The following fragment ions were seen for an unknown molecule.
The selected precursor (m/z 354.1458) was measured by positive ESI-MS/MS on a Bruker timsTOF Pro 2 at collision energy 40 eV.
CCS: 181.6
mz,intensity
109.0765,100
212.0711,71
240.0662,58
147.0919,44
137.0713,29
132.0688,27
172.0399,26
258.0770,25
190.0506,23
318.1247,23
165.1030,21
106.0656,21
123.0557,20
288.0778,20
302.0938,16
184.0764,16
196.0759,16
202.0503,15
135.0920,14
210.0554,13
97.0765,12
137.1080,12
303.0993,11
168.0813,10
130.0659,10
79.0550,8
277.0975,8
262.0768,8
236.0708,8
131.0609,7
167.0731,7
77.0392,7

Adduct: [M+H]+
Neutral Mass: 353.1376
Precursor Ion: C19H20N3O4+
Fragments: 258.0770 C14H12NO4+, 240.0662 C14H10NO3+, 212.0711 C13H10NO2+, 172.0399 C10H6NO2+, 147.0919 C9H11N2+, 137.0713 C7H9N2O+, 132.0688 C8H8N2+, 109.0765 C6H9N2+
Formula: C19H19N3O4
Rdbe: 12
Groups: amide; benzene ring; pyrazole
Smiles: Cc1nn(C)cc1C1OCCC1NC(=O)c1coc(=O)c2ccccc12
Name: N-[(2R,3S)-2-(1,3-dimethyl-1H-pyrazol-4-yl)oxolan-3-yl]-1-oxo-1H-isochromene-4-carboxamide
